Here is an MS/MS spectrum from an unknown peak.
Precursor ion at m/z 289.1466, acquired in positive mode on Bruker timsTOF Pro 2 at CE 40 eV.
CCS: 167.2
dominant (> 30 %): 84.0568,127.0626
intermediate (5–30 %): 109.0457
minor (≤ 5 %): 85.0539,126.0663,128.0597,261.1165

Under [M+H]+, neutral M equals 289.1466 - 1.0073 = 288.1393 Da.
Of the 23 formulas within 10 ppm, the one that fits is C15H17FN4O (+2.4 ppm, RDBE 9).
Taking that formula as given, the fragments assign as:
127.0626 C4H7N4O+, loss of C11H11F
109.0457 C7H6F+, loss of C8H12N4O; fluorobenzyl
84.0568 C3H6N3+, loss of C12H12FNO
The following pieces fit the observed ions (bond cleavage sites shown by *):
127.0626 *NC(=O)c1cnnn1C
109.0457 *Cc1cccc(F)c1
84.0568 *c1cnnn1C
Correct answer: Cn1nncc1C(=O)NC1(Cc2cccc(F)c2)CCC1 with formula C15H17FN4O
